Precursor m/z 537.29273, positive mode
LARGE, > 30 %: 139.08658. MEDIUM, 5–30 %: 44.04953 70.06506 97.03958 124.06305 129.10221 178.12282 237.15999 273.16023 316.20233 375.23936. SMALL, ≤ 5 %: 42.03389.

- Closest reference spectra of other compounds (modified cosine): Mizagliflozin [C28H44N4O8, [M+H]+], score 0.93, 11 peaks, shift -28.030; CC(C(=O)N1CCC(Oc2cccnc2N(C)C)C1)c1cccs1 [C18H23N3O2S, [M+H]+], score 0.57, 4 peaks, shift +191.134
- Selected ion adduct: [M+H]+
- Candidate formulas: C25H43F6O3P (+0.1 ppm), C26H40N4O8 (+1.6 ppm), C27H41FN4O4S (+4.1 ppm), C25H43F3N4OS2 (+4.5 ppm); 136 CHNOPSFCl formulas within 5 ppm
- Chemical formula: C26H40N4O8
- Fragment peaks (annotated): 375.23936 C20H31N4O3+, 139.08658 C7H11N2O+, 44.04953 C2H6N+
- What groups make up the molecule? amide; alcohol; secondary amine; glycoside; benzene ring; pyrazole
- What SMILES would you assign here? Cc1cc(OCCCNCCC(N)=O)ccc1Cc1c(OC2OC(CO)C(O)C(O)C2O)n[nH]c1C(C)C
- Instrument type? Orbitrap ID-X, MSn scans merged into one pseudo-MS2
- Collision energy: NCE 20/30/40/60 merged
